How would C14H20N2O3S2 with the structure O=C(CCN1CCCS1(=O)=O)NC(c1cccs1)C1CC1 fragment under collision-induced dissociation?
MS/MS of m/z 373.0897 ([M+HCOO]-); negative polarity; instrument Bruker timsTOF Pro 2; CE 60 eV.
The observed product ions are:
m/z         intensità %
63.9630     13
64.9711     7
82.9965     31
91.9815     100
102.0098    5
120.0130    78
120.0236    19
